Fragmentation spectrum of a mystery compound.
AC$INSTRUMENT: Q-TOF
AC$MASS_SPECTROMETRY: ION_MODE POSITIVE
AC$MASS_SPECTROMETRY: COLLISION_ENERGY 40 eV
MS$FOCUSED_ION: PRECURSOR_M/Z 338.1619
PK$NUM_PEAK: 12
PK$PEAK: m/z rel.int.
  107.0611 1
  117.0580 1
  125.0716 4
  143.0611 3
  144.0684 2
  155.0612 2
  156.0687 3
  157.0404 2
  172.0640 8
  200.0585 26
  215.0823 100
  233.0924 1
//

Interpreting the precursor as [M+H]+ gives M = 338.1619 - 1.0073, i.e. 337.1546 Da.
Searched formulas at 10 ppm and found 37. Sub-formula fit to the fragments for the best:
C15H20FN5O3 -1.2 ppm, 100%
C18H19N5O2 +2.2 ppm, 100%
C16H24N3O3P -2.7 ppm, 100%
C13H20ClN9 +4.8 ppm, 100%
Candidates C18H19N5O2 and C13H20ClN9 share identical fragment coverage; final call C18H19N5O2 (+2.2 ppm, RDBE 12).
Interpreting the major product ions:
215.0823 C12H11N2O2+, loss of C6H9N3
200.0585 C9H6N5O+, loss of C9H14O
172.0640 C8H6N5+, loss of C10H14O2
Structural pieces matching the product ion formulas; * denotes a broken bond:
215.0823 *C(=O)c1ccn(-c2cc(C)ccc2OC)n1
The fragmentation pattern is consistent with n1(-c2cc(C)ccc2OC)ccc(C(=O)N2CC(n3cccn3)C2)n1, formula C18H19N5O2.
